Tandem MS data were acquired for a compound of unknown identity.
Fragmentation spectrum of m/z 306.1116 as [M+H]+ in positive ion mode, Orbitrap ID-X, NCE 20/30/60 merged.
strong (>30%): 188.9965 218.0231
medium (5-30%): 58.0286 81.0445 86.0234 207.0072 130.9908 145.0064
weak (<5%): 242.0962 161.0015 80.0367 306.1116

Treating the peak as [M+H]+ leaves a neutral of 306.1116 - 1.0073 = 305.1043 Da.
5 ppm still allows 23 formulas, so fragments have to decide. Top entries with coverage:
C13H16N5O2P +0.5 ppm, 92%
C11H19N3O5S -0.7 ppm, 100%
C11H16F5NO3 -2.3 ppm, 92%
Annotation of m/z 130.9908 as C3H3N2O2S+ requires C11H19N3O5S; C13H16N5O2P cannot supply it.
Fragment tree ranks C11H19N3O5S first (-0.7 ppm, RDBE 4).
Going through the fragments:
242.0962 C10H16N3O2S+, loss of CH4O3
218.0231 C6H8N3O4S+, loss of C5H12O
188.9965 C5H5N2O4S+, loss of C6H15NO
161.0015 C4H5N2O3S+, loss of C7H15NO2
145.0064 C4H5N2O2S+, loss of C7H15NO3
130.9908 C3H3N2O2S+, loss of C8H17NO3
81.0445 C4H5N2+, loss of C7H15NO5S
The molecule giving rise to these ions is CC(C)C(C)(O)CNS(=O)(=O)c1cnn(CC(=O)O)c1 (C11H19N3O5S).
